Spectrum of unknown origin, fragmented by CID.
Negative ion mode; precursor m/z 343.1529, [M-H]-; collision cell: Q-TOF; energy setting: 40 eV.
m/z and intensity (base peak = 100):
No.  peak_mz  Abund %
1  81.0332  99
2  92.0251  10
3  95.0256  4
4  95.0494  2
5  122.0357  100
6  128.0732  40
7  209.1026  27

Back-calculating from [M-H]-, 343.1529 + 1.0073 yields a neutral mass of 344.1602 Da.
formula_candidates=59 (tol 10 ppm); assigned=C16H20N6O3; error=+1.4 ppm; rdbe=10
Here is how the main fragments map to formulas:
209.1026 C9H13N4O2-, loss of C7H6N2O
128.0732 C6H10NO2-, loss of C10H9N5O
122.0357 C5H4N3O-, loss of C11H15N3O2
95.0256 C4H3N2O-, loss of C12H16N4O2
92.0251 C4H2N3-, loss of C12H17N3O3
81.0332 C5H5O-, loss of C11H14N6O2
Possible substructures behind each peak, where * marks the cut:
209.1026 *Nc1cnn(CC(=O)N2CCOCC2)c1
128.0732 *CC(=O)N1CCOCC1
92.0251 *Cn1cc(N*)cn1
All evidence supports C16H20N6O3 with the connectivity O=C(NCc1cccnc1)Nc1cnn(CC(=O)N2CCOCC2)c1.
